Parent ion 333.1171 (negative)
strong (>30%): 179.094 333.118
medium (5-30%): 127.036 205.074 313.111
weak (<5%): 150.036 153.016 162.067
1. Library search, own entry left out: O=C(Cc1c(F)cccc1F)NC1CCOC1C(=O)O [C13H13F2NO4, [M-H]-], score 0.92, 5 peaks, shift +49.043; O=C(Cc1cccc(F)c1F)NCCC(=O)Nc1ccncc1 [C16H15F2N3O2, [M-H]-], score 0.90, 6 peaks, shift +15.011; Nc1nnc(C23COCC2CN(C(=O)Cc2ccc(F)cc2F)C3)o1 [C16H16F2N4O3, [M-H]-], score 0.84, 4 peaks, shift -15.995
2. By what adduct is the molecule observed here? [M-H]-
3. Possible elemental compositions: C16H16F2N4O2 (+0.7 ppm), C13H17F3N4O3 (-2.7 ppm), C14H21F2N2O3P (-4.2 ppm), C9H21F3N6S2 (+6.7 ppm), C13H20F2N4O2S (-9.4 ppm); 67 CHNOPSFCl formulas within 10 ppm
4. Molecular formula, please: C16H16F2N4O2
5. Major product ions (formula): 313.111 C16H14FN4O2-; 205.074 C9H9N4O2-; 179.094 C8H11N4O-; 127.036 C7H5F2-
6. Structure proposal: O=C(Cc1cccc(F)c1F)NC1CCN(c2ncc[nH]c2=O)C1
7. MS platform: Bruker timsTOF Pro 2
8. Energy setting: 20 eV
9. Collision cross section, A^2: 171.5
